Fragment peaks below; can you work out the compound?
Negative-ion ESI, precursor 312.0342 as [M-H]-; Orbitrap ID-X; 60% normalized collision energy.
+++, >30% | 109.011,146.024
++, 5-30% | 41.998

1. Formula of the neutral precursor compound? C16H11NO4S
2. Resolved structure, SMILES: O=C(O)c1ccccc1SCN1C(=O)c2ccccc2C1=O
